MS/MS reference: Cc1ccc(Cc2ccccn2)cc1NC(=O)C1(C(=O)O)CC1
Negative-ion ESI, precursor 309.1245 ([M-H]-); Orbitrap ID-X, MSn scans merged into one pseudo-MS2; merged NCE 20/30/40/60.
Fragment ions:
Mass, Abund, annotation
41.998, 2, CNO-
169.090, 3, C12H11N-
195.093, 2, C13H11N2-
197.108, 43, C13H13N2-
223.088, 4, C14H11N2O-
247.124, 47, C17H15N2-
265.134, 100, C17H17N2O-
309.124, 9, C18H17N2O3-
